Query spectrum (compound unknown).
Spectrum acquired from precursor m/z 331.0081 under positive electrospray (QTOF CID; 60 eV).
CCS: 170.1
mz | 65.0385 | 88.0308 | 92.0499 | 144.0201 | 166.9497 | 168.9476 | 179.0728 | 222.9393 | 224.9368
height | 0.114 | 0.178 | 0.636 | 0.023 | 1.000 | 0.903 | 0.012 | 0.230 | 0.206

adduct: [M+H]+
formula: C15H11BrN2O2
smiles: O=C(NCc1ccccn1)c1cc2cc(Br)ccc2o1
name: 5-bromo-N-[(pyridin-2-yl)methyl]-1-benzofuran-2-carboxamide
